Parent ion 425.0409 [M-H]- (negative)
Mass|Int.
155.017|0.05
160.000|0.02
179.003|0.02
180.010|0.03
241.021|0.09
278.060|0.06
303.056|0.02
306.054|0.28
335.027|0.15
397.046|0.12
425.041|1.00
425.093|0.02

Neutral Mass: 426.0490
Formula: C16H18N4O4S3
Fragments: 397.046 C15H17N4O3S3-; 335.027 C13H11N4O3S2-; 241.021 C8H9N4OS2-; 155.017 C7H7O2S-
Neutral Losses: CO (carbon monoxide) to 397.046
Smiles: CCSc1nnc(NC(=O)C2CCC(=O)N2S(=O)(=O)c2ccc(C)cc2)s1
Name: N-[5-(ETHYLSULFANYL)-1,3,4-THIADIAZOL-2-YL]-1-(4-METHYLBENZENESULFONYL)-5-OXOPYRROLIDINE-2-CARBOXAMIDE
Instrument: Orbitrap ID-X
Collision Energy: NCE 20
